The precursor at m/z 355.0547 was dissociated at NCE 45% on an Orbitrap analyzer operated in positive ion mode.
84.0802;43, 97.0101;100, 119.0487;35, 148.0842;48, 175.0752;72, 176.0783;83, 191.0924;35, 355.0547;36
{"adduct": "[M+Na]+", "neutral_mass": "332.0653", "candidate_formulas": "C16H16N2O2S2 (+0.5 ppm), C8H18ClN4O6P (+0.7 ppm), C11H8F4N6O2 (+3.0 ppm), C13H14F6OS (-4.4 ppm); 49 CHNOPSFCl formulas within 5 ppm", "formula": "C16H16N2O2S2", "fragments": "97.0101 C5H5S+", "name": "5-ETHYL-2-METHYL-4-OXO-N-[(THIOPHEN-2-YL)METHYL]-4H,5H-THIENO[3,2-C]PYRIDINE-3-CARBOXAMIDE", "smiles": "N(Cc1cccs1)C(=O)c1c(C)sc2ccn(CC)c(=O)c12"}
